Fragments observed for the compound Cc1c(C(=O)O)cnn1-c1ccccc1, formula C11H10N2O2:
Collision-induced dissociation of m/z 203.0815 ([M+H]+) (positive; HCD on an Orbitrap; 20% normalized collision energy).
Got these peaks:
mass	RA (%)	assignment
118.0652	2
159.0918	15	C10H11N2+
203.0817	100	C11H11N2O2+
